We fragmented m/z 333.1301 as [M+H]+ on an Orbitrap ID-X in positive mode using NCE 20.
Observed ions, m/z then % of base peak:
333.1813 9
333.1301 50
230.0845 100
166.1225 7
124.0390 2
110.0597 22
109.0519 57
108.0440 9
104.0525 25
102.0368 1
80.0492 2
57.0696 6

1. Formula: C14H24N2O3S2
2. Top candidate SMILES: CC(C)CS(=O)(=O)NCC(c1ccoc1)N1CCSCC1
